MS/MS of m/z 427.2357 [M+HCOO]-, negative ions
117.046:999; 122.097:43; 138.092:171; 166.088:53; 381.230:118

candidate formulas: C22H30N4O2 (+1.6 ppm), C17H30F4N4O (+5.0 ppm), C19H36F2O3S (+5.7 ppm), C17H28F2N8 (-7.9 ppm), C12H34N10S2 (-9.0 ppm); 42 CHNOPSFCl formulas within 10 ppm
formula: C22H30N4O2
neutral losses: CH2O2 (formic acid from the adduct) to 381.230
name: N-(1-{3-[(1H-1,3-benzodiazol-1-yl)methyl]piperidine-1-carbonyl}cyclohexyl)acetamide
smiles: CC(=O)NC1(C(=O)N2CCCC(Cn3cnc4ccccc43)C2)CCCCC1
instrument: Bruker timsTOF Pro 2
collision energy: 40 eV
ccs: 215.6
